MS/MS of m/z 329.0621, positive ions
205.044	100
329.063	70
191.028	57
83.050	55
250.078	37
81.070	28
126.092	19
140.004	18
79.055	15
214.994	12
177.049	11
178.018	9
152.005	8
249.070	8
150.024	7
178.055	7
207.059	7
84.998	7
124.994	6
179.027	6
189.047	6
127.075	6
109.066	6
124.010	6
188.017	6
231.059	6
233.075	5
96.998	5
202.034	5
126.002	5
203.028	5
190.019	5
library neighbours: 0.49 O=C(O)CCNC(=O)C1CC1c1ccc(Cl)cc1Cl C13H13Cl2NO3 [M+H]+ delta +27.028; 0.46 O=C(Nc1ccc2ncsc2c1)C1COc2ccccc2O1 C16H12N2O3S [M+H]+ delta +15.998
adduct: [M+H]+
neutral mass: 328.0551
candidate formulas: C13H16N2O4S2 (-1.0 ppm), C11H10F2N6O2S (-1.8 ppm), C12H15ClF2O6 (+7.0 ppm); 101 CHNOPSFCl formulas within 10 ppm
formula: C13H16N2O4S2
fragments: 250.078 C12H14N2O2S+; 205.044 C10H9N2OS+; 191.028 C9H7N2OS+; 83.050 C5H7O+; 81.070 C6H9+
smiles: CS(=O)(=O)c1sccc1-c1noc(CCC2CCOC2)n1
name: 3-(2-methanesulfonylthiophen-3-yl)-5-[2-(oxolan-3-yl)ethyl]-1,2,4-oxadiazole
instrument: Bruker timsTOF Pro 2
collision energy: 20/40/60 eV combined
ccs: 165.9
